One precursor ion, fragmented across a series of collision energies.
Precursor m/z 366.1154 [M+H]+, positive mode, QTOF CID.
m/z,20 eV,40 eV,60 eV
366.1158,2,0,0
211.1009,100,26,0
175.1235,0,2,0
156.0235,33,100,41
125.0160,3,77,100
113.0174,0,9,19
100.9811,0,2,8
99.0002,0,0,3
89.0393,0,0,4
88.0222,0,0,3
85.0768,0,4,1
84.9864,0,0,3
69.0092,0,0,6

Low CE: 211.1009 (C9H15N4S+) most intense. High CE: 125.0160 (C7H6Cl+) most intense.
Fragment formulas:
211.1009 C9H15N4S+; 156.0235 C5H6N3OS+; 125.0160 C7H6Cl+; 113.0174 C4H5N2S+
Based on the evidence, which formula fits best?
C16H20ClN5OS
Molecular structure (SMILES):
CCc1nnc(NC(=O)N2CCN(Cc3ccc(Cl)cc3)CC2)s1
